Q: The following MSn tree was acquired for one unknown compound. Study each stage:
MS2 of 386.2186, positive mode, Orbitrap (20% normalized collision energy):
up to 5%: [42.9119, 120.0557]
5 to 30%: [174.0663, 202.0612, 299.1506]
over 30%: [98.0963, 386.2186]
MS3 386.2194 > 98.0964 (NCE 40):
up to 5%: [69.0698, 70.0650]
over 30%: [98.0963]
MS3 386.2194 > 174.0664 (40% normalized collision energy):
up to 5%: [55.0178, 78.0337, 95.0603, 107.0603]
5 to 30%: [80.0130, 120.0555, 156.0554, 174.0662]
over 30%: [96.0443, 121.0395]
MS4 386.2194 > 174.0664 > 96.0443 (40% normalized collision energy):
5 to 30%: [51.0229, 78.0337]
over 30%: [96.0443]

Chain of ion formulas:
C20H28N5O3+ -(C14H16N4O3)-> C6H12N+
C20H28N5O3+ -(C11H20N2O2)-> C9H8N3O+ -(C4H2N2)-> C5H6NO+
Question: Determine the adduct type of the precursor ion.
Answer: [M+H]+
Question: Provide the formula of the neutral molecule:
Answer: C20H27N5O3
Question: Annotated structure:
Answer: O=C(CCc1nc(-c2ccccn2)no1)N1CCC(CN2CCOCC2)CC1
